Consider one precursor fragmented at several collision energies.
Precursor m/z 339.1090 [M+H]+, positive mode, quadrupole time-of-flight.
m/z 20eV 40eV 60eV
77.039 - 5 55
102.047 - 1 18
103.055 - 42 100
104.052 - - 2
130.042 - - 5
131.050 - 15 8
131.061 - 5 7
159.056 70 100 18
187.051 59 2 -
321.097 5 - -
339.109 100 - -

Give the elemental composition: C17H14N4O4. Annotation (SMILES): c1ccc([N+](=O)[O-])c(C)c1NC(=O)Cc1n[nH]c(=O)c2ccccc12.
